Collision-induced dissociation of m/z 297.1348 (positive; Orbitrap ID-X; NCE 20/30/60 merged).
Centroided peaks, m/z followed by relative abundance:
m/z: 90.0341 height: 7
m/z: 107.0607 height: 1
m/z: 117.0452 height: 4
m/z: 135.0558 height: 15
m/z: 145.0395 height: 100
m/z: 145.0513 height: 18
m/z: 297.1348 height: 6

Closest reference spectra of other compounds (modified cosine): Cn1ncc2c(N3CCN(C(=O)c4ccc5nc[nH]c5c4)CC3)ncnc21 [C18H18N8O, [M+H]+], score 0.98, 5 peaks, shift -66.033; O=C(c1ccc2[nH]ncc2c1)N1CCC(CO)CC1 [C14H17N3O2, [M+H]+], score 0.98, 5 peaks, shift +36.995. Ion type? [M+H]+. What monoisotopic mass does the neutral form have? 296.1273. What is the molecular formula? C16H16N4O2. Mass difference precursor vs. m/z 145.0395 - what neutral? C8H12N2O. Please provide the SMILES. Cc1cc(C2CCCN2C(=O)c2ccc3[nH]ncc3c2)no1.
